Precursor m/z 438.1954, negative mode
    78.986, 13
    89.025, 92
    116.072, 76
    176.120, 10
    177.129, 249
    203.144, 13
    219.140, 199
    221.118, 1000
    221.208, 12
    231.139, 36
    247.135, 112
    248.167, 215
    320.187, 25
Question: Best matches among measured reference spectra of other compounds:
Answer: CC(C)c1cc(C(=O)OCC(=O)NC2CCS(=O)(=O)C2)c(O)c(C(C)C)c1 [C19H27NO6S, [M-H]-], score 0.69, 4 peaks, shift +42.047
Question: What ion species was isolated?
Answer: [M-H]-
Question: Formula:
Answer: C22H33NO6S
Question: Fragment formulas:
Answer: 248.167 C15H22NO2-, 247.135 C15H19O3-, 221.118 C13H17O3-, 219.140 C14H19O2-, 177.129 C12H17O-
Question: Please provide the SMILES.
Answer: CCN(C(=O)C(C)OC(=O)c1cc(C(C)C)cc(C(C)C)c1O)C1CCS(=O)(=O)C1
Question: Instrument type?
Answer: Bruker timsTOF Pro 2
Question: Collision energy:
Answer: 40 eV
Question: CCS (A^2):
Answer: 207.6
